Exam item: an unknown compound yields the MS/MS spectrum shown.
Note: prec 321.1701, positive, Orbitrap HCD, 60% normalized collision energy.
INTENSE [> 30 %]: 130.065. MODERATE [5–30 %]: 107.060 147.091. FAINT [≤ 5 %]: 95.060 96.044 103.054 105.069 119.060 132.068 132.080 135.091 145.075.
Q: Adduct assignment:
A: [M+H]+
Q: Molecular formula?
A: C19H20N4O
Q: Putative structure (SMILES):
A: O=C(Cn1ccc2ccccc21)NC1CCN(c2ccccn2)C1
